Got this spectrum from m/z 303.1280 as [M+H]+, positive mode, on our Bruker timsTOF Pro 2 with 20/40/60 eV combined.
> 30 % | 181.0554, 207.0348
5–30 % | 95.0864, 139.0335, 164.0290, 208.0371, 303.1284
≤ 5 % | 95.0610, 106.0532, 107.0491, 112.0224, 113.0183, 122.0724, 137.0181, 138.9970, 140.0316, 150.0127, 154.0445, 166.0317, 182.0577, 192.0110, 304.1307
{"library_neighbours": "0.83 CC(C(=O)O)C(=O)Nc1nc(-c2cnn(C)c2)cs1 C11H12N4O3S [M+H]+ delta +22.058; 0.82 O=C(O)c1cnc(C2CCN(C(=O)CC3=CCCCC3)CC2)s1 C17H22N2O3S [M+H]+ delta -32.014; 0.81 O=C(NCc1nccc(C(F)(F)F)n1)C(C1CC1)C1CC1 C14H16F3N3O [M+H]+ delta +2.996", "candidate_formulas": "C15H18N4OS (+2.0 ppm), C20H15FN2 (-4.0 ppm), C9H20F2N4O3S (-5.6 ppm); 40 CHNOPSFCl formulas within 10 ppm", "formula": "C15H18N4OS", "fragments": "207.0348 C8H7N4OS+, 181.0554 C7H9N4S+, 164.0290 C7H6N3S+, 150.0127 C6H4N3S+, 139.0335 C6H7N2S+, 138.9970 C5H3N2OS+, 107.0491 C7H7O+, 95.0864 C7H11+", "name": "2-(cyclohex-1-en-1-yl)-N-[4-(1-methyl-1H-pyrazol-4-yl)-1,3-thiazol-2-yl]acetamide", "smiles": "Cn1cc(-c2csc(NC(=O)CC3=CCCCC3)n2)cn1"}
